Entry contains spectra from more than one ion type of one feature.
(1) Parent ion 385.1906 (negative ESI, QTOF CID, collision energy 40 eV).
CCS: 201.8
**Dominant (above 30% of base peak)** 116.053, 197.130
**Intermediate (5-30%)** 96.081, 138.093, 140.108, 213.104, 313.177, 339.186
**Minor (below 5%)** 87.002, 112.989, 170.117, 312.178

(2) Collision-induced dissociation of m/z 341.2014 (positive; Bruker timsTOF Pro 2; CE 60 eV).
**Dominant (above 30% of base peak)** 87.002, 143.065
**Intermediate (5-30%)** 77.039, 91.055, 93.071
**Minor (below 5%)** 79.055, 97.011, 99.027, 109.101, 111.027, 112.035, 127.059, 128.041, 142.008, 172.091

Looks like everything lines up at 340.1924 from 385.1906 as [M+HCOO]-, 340.1941 from 341.2014 as [M+H]+ neutral.
Which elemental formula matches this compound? C16H28N4O2S. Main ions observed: from the [M+H]+ precursor, 143.065 C6H11N2S+, 93.071 C7H9+, 91.055 C7H7+, 87.002 C2H3N2S+, 77.039 C6H5+. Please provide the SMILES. C1(C)CC(CNC(=O)NCc2nnc(C(C)(C)C)s2)CC(C)O1.
